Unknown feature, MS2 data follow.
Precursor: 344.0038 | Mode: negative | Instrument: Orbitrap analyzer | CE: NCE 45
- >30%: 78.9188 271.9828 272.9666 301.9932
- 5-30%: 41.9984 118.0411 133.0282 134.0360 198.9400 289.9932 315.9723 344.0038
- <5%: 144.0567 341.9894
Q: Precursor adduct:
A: [M-H]-
Q: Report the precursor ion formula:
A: C15H11BrN3O2-
Q: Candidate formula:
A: C15H12BrN3O2
Q: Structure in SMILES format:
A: O=C1CCN(C(=O)c2ccc(Br)cc2)c2cnccc2N1
